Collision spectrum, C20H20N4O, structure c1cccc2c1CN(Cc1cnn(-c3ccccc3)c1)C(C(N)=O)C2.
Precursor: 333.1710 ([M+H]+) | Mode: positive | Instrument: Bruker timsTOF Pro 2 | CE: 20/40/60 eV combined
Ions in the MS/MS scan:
m/z	rel. int.	assignment
77.0389	8	C6H5+
103.0549	3	C8H7+
104.0506	4	C7H6N+
117.0580	4	C8H7N+
128.0504	9	C9H6N+
130.0659	10	C9H8N+
142.0535	3	C9H6N2+
156.0688	3	C10H8N2+
157.0770	100	C10H9N2+
